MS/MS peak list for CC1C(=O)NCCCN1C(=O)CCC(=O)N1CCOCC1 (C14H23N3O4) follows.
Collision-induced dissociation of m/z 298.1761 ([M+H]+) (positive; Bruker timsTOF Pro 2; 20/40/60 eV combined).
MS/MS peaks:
    70.0287 Th / 2 = C3H4NO+
    84.0808 Th / 8 = C5H10N+
    114.0550 Th / 3 = C5H8NO2+
    139.0868 Th / 13 = C7H11N2O+
    140.0715 Th / 7 = C7H10NO2+
    142.0876 Th / 10 = C7H12NO2+
    170.0818 Th / 45 = C8H12NO3+
    183.1132 Th / 5 = C9H15N2O2+
    211.1083 Th / 100 = C10H15N2O3+
    298.1761 Th / 31 = C14H24N3O4+
Ion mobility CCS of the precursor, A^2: 170.7
